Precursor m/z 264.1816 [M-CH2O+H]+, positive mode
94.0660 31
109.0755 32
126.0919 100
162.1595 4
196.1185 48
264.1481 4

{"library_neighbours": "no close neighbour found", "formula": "C14H23N5O2", "smiles": "COC1CN(C(=O)N(C)C2CCCC2)CC1c1c[nH]nn1", "instrument": "Bruker timsTOF Pro 2", "collision_energy": "20 eV", "ccs": "161.4"}
